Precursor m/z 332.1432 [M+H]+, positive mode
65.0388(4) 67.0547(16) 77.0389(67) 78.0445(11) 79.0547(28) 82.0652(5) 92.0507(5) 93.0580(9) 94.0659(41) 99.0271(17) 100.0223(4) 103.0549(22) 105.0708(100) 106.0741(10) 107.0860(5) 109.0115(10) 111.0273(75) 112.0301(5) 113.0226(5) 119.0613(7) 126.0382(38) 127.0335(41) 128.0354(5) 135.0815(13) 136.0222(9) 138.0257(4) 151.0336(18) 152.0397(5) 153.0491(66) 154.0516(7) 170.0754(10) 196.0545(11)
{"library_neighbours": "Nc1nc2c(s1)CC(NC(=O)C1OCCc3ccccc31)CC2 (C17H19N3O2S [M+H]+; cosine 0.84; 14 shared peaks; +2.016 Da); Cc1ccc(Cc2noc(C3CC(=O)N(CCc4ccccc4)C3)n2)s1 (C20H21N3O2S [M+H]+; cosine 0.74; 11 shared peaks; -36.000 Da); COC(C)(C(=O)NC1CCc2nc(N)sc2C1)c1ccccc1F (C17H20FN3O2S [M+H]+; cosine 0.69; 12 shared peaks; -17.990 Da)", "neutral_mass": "331.1354", "formula": "C17H21N3O2S", "precursor_ion": "C17H22N3O2S+", "fragments": "153.0491 C7H9N2S+, 127.0335 C5H7N2S+, 105.0708 C8H9+, 94.0659 C6H8N+, 77.0389 C6H5+", "smiles": "COc1ccc(C)cc1CC(=O)NC1CCc2nc(N)sc2C1", "name": "N-[(6S)-2-amino-4,5,6,7-tetrahydro-1,3-benzothiazol-6-yl]-2-(2-methoxy-5-methylphenyl)acetamide", "instrument": "Bruker timsTOF Pro 2", "collision_energy": "60 eV", "ccs": "176.6"}
